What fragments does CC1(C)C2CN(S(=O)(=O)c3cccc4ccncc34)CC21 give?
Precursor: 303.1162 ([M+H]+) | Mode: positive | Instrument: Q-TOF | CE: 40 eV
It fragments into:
low abundance (≤ 5 %): m/z 110.097 [C7H12N+] 143.073 146.060 68.050 [C4H6N+] 128.050 [C9H6N+] 103.054
less abundant (5–30 %): m/z 221.038 [C10H9N2O2S+] 194.027 [C9H8NO2S+] 72.081
abundant (> 30 %): m/z 129.058 [C9H7N+] 165.049 [C8H9N2S+]
